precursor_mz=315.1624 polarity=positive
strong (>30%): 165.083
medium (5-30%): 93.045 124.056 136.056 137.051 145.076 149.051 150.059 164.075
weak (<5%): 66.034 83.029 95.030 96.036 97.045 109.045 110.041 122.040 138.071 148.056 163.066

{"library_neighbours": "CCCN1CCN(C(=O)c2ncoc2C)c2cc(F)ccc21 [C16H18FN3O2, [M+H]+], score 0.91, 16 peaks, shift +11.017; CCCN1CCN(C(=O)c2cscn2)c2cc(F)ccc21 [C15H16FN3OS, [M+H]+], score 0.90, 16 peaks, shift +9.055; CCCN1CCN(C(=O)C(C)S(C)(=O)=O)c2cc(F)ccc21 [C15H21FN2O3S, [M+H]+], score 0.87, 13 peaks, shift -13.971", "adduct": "[M+H]+", "formula": "C17H19FN4O", "fragments": "165.083 C9H10FN2+, 164.075 C9H9FN2+, 150.059 C8H7FN2+", "groups": "amide, aniline nitrogen, benzene ring, aryl fluoride", "smiles": "CCCN1CCN(C(=O)c2cnc(C)cn2)c2cc(F)ccc21", "instrument": "Bruker timsTOF Pro 2", "collision_energy": "60 eV", "ccs": "172.2"}
